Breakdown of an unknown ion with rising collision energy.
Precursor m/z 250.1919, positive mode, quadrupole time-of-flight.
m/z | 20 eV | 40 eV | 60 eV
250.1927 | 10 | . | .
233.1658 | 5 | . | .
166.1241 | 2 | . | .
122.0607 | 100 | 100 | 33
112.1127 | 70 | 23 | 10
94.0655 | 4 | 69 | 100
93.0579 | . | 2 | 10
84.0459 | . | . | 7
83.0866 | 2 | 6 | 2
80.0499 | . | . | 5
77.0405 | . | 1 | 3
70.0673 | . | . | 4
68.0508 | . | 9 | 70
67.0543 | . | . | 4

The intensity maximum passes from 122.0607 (C7H8NO+) at low energy to 94.0655 (C6H8N+) at high energy.
Adduct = [M+H]+
Formula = C14H23N3O
Smiles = CC1CCNCCC1NCc1cnc(C2CC2)o1
